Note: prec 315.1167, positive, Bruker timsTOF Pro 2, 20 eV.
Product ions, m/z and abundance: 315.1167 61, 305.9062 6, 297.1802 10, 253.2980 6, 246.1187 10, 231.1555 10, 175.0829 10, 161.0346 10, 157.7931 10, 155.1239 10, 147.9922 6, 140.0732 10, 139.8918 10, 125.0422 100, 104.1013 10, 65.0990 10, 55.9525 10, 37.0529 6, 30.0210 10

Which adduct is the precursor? [M+H]+. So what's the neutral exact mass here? 314.1089. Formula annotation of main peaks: 161.0346 C8H5N2O2+; 125.0422 C7H9S+. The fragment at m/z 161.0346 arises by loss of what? C9H14S. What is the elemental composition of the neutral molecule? C17H18N2O2S. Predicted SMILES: CCC(=O)Nc1cccc(NC(=O)c2cc3c(s2)CCC3)c1.
